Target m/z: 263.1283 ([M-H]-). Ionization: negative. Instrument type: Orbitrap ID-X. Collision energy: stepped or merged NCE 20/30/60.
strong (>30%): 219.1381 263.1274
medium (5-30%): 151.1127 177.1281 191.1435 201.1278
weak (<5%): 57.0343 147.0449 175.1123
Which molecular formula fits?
C15H20O4
To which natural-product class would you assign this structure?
Terpenoids; Sesquiterpenoids
Enter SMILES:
CC1=C2CC3OC3(C)CCC3OC3(C)CC2OC1=O
Producer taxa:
Vepris unifoliolata, Smyrnium olusatrum
